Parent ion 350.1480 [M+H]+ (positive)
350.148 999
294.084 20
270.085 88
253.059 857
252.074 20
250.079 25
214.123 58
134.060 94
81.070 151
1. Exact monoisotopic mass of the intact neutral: 349.1402
2. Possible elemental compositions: C18H18F3N3O (+1.5 ppm), C17H29Cl2NS (+2.7 ppm), C21H17F2N3 (+4.8 ppm), C13H21F2N5O2S (+6.6 ppm); 63 CHNOPSFCl formulas within 10 ppm
3. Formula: C18H18F3N3O
4. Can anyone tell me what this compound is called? 1-methyl-2-(4-{[3-(trifluoromethyl)-1H-pyrazol-1-yl]methyl}benzoyl)-2-azabicyclo[2.1.1]hexane
5. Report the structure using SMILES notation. CC12CC(CN1C(=O)c1ccc(Cn3ccc(C(F)(F)F)n3)cc1)C2
6. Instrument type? Bruker timsTOF Pro 2
7. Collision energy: 20 eV
8. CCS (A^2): 184.8
